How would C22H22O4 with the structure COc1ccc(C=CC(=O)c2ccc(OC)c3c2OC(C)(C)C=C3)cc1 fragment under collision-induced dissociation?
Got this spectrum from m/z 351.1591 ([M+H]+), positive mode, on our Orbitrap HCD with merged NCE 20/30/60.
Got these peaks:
129.070(79) (C10H9+)|133.029(50) (C8H5O2+)|146.073(36) (C10H10O+)|157.065(45) (C11H9O+)|158.073(40) (C11H10O+)|161.096(44) (C11H13O+)|163.039(55)|174.068(58) (C11H10O2+)|181.050(83)|185.060(117) (C12H9O2+)|217.086(999) (C13H13O3+)|351.160(85) (C22H23O4+)
